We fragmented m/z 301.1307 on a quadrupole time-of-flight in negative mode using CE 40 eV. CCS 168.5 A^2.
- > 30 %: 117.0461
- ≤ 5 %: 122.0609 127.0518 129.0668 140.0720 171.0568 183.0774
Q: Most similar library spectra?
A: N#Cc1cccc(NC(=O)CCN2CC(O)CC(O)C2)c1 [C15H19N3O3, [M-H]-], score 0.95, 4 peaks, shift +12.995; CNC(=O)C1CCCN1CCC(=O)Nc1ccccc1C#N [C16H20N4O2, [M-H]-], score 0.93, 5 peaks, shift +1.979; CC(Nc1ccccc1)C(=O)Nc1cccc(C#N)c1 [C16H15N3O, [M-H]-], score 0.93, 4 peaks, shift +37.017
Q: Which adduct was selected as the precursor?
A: [M-H]-
Q: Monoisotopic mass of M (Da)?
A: 302.1379
Q: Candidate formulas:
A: C15H18N4O3 (+0.3 ppm), C9H24Cl2N6O (-2.9 ppm), C13H23N2O4P (-5.2 ppm), C11H14N10O (+9.2 ppm); 34 CHNOPSFCl formulas within 10 ppm
Q: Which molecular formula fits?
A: C15H18N4O3
Q: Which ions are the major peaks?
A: 171.0568 C10H7N2O-; 129.0668 C5H9N2O2-; 117.0461 C7H5N2-
Q: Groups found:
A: amide; alcohol; tertiary amine; nitrile; benzene ring; pyrrolidine
Q: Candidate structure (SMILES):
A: N#Cc1ccccc1NC(=O)CCN1CC(O)CC1C(N)=O
